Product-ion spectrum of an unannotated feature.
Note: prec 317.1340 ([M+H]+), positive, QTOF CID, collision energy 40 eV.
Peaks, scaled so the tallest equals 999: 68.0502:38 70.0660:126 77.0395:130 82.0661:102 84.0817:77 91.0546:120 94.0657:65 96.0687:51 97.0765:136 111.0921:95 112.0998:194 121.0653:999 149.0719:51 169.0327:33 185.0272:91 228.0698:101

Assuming [M+H]+, subtracting the adduct gives 317.1340 - 1.0073 = 316.1267 Da for the neutral.
51 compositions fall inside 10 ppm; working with C14H21FN2O3S (+3.3 ppm; RDBE 5).
Consistent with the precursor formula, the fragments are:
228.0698 C10H14NO3S+, loss of C4H8FN
121.0653 C8H9O+, loss of C6H13FN2O2S
112.0998 C6H12N2+, loss of C8H10FO3S
97.0765 C5H9N2+, loss of C9H13FO3S
91.0546 C7H7+, loss of C7H15FN2O3S
82.0661 C5H8N+, loss of C9H14FNO3S
70.0660 C4H8N+, loss of C10H14FNO3S
Candidate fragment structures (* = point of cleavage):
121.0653 *c1cccc(OCC)c1
112.0998 *N1CCNCC(*)(C)C1
Answer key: 1-(3-ethoxybenzenesulfonyl)-6-fluoro-6-methyl-1,4-diazepane (C14H21FN2O3S); SMILES CCOc1cccc(S(=O)(=O)N2CCNCC(C)(F)C2)c1
